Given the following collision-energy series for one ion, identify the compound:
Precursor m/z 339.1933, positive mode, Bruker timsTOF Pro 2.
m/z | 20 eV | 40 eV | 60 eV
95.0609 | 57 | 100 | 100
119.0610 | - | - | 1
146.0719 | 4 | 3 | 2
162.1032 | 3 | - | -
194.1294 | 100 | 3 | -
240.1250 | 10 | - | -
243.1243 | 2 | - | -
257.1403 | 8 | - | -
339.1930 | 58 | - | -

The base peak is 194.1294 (C10H16N3O+) when the collision energy is low and 95.0609 (C5H7N2+) when it is high.
ADDUCT: [M+H]+
FRAGMENTS: 240.1250 C13H14N5+; 194.1294 C10H16N3O+; 95.0609 C5H7N2+
FORMULA: C18H22N6O
SMILES: COC1CC(c2nc(-c3cccnc3)c[nH]2)N(Cc2cnn(C)c2)C1
